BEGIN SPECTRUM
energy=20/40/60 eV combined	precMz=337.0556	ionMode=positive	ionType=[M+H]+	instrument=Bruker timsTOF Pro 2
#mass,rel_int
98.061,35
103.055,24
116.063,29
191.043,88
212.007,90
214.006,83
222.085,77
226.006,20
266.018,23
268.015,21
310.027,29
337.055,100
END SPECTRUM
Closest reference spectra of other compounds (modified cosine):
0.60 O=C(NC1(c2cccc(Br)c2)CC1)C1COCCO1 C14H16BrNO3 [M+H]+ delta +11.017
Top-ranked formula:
C15H17BrN2O2
Q: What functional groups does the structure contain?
amide; lactam; benzene ring; aryl bromide
Which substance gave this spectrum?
5-(5-bromo-1,2,3,4-tetrahydroisoquinoline-2-carbonyl)piperidin-2-one
Canonical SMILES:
O=C1CCC(C(=O)N2CCc3c(Br)cccc3C2)CN1
